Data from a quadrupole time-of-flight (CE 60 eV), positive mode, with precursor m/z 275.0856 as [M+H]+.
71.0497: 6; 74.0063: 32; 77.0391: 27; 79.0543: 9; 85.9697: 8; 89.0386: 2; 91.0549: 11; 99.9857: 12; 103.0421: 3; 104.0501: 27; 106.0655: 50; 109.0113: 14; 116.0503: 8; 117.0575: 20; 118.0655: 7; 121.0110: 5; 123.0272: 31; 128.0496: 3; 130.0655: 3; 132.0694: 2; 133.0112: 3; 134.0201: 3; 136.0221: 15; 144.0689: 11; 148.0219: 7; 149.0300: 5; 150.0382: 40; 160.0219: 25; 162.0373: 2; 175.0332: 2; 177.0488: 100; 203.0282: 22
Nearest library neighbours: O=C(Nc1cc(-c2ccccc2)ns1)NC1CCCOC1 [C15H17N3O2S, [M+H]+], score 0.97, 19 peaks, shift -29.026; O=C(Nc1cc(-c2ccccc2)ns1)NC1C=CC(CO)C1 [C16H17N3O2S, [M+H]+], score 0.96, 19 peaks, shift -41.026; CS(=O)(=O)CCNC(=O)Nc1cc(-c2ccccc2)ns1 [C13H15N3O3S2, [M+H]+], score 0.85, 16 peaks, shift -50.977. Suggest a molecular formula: C14H14N2O2S. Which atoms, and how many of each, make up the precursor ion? C14H15N2O2S+. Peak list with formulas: 203.0282 C10H7N2OS+; 177.0488 C9H9N2S+; 160.0219 C9H6NS+; 79.0543 C6H7+; 77.0391 C6H5+; 71.0497 C4H7O+. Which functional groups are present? amide, benzene ring. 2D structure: C(=O)(Nc1cc(-c2ccccc2)ns1)C1CCCO1. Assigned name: N-(3-phenyl-1,2-thiazol-5-yl)oxolane-2-carboxamide.
